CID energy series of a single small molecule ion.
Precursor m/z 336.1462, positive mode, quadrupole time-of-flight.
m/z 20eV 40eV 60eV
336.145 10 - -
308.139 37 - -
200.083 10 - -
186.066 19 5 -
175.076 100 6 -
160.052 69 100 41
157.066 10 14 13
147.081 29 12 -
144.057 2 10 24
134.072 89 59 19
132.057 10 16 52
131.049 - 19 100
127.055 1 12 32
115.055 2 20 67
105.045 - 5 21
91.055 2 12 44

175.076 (C11H11O2+) is most intense at low collision energy but is overtaken by 131.049 (C9H7O+) at high collision energy.
1. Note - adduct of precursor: [M+H]+
2. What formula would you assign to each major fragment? 175.076 C11H11O2+; 157.066 C11H9O+; 147.081 C10H11O+; 131.049 C9H7O+; 127.055 C10H7+; 115.055 C9H7+; 91.055 C7H7+
3. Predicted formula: C18H17N5O2
4. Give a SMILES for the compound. COc1cccc(C2CC2C(=O)Nc2cccc(-n3cnnn3)c2)c1
